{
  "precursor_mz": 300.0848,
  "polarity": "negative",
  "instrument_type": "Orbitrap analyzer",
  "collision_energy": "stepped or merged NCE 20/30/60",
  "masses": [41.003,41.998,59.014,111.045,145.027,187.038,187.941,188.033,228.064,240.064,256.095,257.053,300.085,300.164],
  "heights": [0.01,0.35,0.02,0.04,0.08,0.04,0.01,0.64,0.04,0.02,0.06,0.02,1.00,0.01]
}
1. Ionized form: [M-H]-
2. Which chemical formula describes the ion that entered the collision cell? C14H13F3NO3-
3. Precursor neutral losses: CO2 (carbon dioxide) to 256.095
4. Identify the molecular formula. C14H14F3NO3
5. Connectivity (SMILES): O=C(O)CC1(NC(=O)c2cccc(C(F)(F)F)c2)CCC1
